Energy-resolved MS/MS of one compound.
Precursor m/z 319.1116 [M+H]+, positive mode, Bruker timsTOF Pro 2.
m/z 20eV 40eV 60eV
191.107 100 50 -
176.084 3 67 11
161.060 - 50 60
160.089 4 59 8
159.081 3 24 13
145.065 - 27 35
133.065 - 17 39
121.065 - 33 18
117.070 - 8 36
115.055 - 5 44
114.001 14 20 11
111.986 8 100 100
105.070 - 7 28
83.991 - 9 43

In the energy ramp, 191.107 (C12H15O2+) starts as the base peak and 111.986 (C4H2NOS+) ends as it.
{"fragments": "191.107 C12H15O2+; 176.084 C11H12O2+; 161.060 C10H9O2+; 160.089 C11H12O+; 159.081 C11H11O+; 145.065 C10H9O+; 133.065 C9H9O+; 121.065 C8H9O+", "formula": "C16H18N2O3S", "smiles": "COc1cc(CC2CN(C(=O)c3cscn3)C2)cc(OC)c1", "name": "4-{3-[(3,5-dimethoxyphenyl)methyl]azetidine-1-carbonyl}-1,3-thiazole"}
